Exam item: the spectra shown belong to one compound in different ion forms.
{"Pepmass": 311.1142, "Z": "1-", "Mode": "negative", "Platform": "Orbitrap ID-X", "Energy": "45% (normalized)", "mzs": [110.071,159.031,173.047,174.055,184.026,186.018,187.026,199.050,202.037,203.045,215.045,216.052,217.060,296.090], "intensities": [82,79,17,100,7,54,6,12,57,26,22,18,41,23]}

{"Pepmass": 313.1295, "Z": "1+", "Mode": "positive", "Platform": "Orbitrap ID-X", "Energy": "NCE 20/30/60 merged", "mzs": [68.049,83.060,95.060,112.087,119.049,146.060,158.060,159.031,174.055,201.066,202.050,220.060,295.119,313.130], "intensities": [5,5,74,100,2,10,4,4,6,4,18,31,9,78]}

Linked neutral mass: 312.1215 from 311.1142 as [M-H]-; 312.1222 from 313.1295 as [M+H]+
Deduce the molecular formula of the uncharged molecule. C16H16N4O3. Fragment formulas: from the [M-H]- precursor, 296.090 C15H12N4O3-; 217.060 C11H9N2O3-; 203.045 C10H7N2O3-; 202.037 C10H6N2O3-; 110.071 C5H8N3-. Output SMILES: COc1ccc2c(=O)c(C(=O)NCCc3cnc[nH]3)c[nH]c2c1.
